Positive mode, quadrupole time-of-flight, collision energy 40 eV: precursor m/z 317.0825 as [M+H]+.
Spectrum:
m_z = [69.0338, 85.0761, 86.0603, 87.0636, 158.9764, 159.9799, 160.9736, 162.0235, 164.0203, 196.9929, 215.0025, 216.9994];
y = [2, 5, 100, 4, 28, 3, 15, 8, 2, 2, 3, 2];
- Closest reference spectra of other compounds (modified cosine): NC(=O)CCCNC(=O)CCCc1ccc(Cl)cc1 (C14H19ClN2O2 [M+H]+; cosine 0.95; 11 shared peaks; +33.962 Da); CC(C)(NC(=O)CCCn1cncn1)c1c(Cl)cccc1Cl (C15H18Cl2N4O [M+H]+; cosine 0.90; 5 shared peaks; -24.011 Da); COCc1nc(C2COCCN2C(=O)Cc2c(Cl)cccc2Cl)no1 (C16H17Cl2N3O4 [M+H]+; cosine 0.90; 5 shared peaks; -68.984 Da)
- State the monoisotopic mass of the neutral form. 316.0745
- Which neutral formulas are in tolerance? C10H19ClFN2O4P (-0.9 ppm), C14H18Cl2N2O2 (+2.2 ppm), C17H16O4S (-5.4 ppm); 74 CHNOPSFCl formulas within 10 ppm
- Formula: C14H18Cl2N2O2
- What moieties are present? amide, benzene ring, aryl chloride
- SMILES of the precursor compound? C(CCC(=O)NCCCC(N)=O)c1ccc(Cl)c(Cl)c1
- Name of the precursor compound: 4-[4-(3,4-dichlorophenyl)butanamido]butanamide
